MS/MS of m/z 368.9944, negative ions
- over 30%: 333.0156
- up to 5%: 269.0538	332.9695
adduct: [M+Cl]-
formula: C15H11FN2O2S2
smiles: NS(=O)(=O)c1ccc(-c2sncc2-c2ccc(F)cc2)cc1
instrument: Orbitrap ID-X
collision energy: 20% (normalized)
